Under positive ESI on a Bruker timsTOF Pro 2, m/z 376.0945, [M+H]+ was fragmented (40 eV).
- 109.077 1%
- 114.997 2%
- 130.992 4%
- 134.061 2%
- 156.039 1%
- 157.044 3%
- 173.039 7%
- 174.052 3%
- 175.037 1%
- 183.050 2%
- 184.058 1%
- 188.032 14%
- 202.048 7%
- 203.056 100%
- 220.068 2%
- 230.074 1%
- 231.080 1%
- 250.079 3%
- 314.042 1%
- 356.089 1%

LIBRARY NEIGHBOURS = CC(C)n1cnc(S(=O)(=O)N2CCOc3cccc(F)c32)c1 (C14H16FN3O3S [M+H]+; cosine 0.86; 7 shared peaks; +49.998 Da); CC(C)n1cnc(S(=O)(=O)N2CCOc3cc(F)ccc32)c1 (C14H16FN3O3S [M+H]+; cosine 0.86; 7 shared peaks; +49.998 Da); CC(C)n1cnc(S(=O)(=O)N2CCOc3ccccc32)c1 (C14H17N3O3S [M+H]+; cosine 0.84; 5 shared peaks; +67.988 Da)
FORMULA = C15H16F3N3O3S
SMILES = CC(C)n1cnc(S(=O)(=O)N2CCOc3ccc(C(F)(F)F)cc32)c1
NAME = 4-{[1-(propan-2-yl)-1H-imidazol-4-yl]sulfonyl}-6-(trifluoromethyl)-3,4-dihydro-2H-1,4-benzoxazine
